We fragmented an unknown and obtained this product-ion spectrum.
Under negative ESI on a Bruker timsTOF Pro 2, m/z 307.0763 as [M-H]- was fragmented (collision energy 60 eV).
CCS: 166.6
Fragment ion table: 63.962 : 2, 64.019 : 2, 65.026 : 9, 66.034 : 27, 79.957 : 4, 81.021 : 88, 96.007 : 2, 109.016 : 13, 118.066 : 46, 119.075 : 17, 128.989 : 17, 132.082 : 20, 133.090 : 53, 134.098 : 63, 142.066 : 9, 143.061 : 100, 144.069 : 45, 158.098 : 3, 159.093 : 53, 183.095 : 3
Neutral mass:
308.0831
Q: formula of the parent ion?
C14H15N2O4S-
Fragment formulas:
134.098 C9H12N-; 133.090 C9H11N-; 132.082 C9H10N-; 128.989 C4H3NO2S-; 119.075 C8H9N-; 118.066 C8H8N-; 109.016 C5H3NO2-; 66.034 C4H4N-
Annotate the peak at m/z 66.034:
C4H4N-
Fragment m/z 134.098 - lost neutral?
C5H3NO4S
Molecular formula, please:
C14H16N2O4S
What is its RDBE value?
8
What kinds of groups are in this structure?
carboxylic acid; aniline nitrogen; sulfonamide; benzene ring
2D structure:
CC(C)c1cccc(NS(=O)(=O)c2c[nH]c(C(=O)O)c2)c1
Identity:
4-{[3-(propan-2-yl)phenyl]sulfamoyl}-1H-pyrrole-2-carboxylic acid
